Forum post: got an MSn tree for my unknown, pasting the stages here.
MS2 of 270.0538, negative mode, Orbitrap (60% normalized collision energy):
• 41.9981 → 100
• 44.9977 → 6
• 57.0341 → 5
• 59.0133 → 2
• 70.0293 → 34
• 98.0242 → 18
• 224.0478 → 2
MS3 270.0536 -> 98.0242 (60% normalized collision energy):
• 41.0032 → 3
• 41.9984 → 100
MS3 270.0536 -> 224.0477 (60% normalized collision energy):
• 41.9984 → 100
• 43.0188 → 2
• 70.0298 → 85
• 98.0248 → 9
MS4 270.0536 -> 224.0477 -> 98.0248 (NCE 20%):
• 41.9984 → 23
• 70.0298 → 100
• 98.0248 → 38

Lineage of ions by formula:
C12H13ClNO4- -(C8H9ClO2)-> C4H4NO2-
C12H13ClNO4- -(CH2O2)-> C11H11ClNO2- -(C7H7Cl)-> C4H4NO2-
{"adduct": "[M-H]-", "formula": "C12H14ClNO4", "smiles": "Cc1ccc(C(=O)NCC(C)(O)C(=O)O)cc1Cl"}
